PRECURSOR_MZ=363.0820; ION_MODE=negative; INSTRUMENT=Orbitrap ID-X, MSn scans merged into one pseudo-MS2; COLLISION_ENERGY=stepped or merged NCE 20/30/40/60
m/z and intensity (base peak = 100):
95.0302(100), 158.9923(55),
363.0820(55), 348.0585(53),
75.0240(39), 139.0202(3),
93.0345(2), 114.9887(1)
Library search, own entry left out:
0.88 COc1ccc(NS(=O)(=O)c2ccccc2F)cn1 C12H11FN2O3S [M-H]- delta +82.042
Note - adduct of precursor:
[M-H]-
Theoretical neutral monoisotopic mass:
364.0893
Formulas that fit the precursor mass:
C17H17FN2O4S (-0.1 ppm), C18H21O4PS (-1.5 ppm), C14H24ClF3OS2 (-4.5 ppm); 71 CHNOPSFCl formulas within 5 ppm
Neutral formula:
C17H17FN2O4S
Peak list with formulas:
348.0585 C16H13FN2O4S-; 158.9923 C6H4FO2S-; 95.0302 C6H4F-
Give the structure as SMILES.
COc1ccc(NS(=O)(=O)c2ccccc2F)cc1N1CCCC1=O
